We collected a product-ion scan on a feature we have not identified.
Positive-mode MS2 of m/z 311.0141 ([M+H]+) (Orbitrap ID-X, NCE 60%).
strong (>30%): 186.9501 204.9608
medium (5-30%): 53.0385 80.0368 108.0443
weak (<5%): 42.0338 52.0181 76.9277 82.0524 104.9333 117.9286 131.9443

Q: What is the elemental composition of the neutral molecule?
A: C11H11BrN4O2
Q: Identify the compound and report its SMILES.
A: Cc1ccc(C=NNC(=O)c2c(Br)cnn2C)o1
